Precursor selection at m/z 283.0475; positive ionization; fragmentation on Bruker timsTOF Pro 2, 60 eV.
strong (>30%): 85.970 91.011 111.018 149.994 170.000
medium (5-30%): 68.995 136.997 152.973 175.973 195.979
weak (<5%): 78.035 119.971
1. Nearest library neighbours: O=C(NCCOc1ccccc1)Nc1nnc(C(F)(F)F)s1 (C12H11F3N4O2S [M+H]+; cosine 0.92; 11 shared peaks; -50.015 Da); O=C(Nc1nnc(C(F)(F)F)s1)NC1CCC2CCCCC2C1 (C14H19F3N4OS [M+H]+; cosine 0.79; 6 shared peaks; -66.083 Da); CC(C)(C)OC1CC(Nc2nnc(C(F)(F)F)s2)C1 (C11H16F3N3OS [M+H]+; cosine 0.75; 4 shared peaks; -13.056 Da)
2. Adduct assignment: [M+H]+
3. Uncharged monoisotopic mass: 282.0398
4. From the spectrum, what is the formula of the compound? C8H9F3N4O2S
5. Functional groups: alcohol, urea, trifluoromethyl
6. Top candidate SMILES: O=C(Nc1nnc(C(F)(F)F)s1)NC1CC(O)C1
